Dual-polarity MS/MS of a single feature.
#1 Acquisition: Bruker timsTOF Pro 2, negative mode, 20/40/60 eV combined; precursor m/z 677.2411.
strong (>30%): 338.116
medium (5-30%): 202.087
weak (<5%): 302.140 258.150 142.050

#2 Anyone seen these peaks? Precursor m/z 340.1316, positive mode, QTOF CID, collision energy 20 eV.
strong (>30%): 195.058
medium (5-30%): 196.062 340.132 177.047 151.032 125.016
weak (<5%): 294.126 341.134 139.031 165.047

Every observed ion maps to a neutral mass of 339.1242 from 677.2411 as [2M-H]-, 339.1243 from 340.1316 as [M+H]+.
- Which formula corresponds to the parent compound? C17H22ClNO4
- Exercise: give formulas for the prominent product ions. from the [M+H]+ precursor, 195.058 C11H12ClO+, 177.047 C11H10Cl+, 151.032 C9H8Cl+, 125.016 C7H6Cl+
- Which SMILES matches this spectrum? CCCC(NC(=O)C1(c2ccccc2Cl)CCOCC1)C(=O)O
